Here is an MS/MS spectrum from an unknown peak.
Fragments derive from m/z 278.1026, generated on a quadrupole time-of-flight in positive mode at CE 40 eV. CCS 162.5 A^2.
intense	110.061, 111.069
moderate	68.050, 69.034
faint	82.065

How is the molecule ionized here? [M+H]+
Neutral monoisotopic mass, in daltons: 277.0950
What's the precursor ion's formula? C14H16NO5+
Interpreted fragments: 111.069 C6H9NO+, 110.061 C6H8NO+, 82.065 C5H8N+, 68.050 C4H6N+
What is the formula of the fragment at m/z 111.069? C6H9NO+
Determine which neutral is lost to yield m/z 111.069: C8H7O4
Deduce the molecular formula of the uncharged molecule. C14H15NO5
Total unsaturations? 8
Present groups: carboxylic acid, methoxy, benzene ring
Structure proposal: COc1cc(C(=O)O)ccc1OCc1nc(C)c(C)o1
